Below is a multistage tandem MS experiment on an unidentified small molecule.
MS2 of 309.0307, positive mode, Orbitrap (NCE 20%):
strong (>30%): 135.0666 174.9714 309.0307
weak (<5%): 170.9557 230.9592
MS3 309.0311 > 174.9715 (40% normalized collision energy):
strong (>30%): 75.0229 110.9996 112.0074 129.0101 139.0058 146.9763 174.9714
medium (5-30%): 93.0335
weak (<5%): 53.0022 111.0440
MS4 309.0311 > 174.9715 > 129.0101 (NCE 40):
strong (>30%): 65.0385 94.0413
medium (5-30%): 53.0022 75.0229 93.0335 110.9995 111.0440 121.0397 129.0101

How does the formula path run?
C13H11Cl2N4O+ -(C6H6N4)-> C7H5Cl2O+
Q: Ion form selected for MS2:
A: [M+H]+
Q: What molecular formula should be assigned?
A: C13H10Cl2N4O
Q: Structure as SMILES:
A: Oc1c(Cl)cc(Cl)cc1CNc1ccc2n[nH]nc2c1
